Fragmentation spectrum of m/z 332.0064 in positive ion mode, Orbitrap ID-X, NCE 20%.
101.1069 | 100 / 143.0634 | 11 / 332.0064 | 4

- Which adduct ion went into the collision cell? [M+H]+
- Predicted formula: C11H14BrN3O2S
- What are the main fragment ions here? 143.0634 C6H11N2S+, 101.1069 C5H13N2+
- Precursor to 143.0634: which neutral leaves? C5H4BrNO2
- Connectivity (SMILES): CN1CCN(C(=S)NC(=O)c2ccc(Br)o2)CC1
